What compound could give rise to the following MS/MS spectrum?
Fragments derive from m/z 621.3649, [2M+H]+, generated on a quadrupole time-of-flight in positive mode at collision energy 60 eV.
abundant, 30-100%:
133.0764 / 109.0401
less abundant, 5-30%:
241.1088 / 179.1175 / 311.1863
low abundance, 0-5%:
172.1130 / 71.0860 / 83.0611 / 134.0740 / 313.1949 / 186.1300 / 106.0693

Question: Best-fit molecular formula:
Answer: C18H22N4O
Question: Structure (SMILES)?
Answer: CCC(CC)n1ncc(C(=O)Nc2ccccc2CC#N)c1C
Question: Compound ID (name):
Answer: N-[2-(cyanomethyl)phenyl]-5-methyl-1-(pentan-3-yl)-1H-pyrazole-4-carboxamide
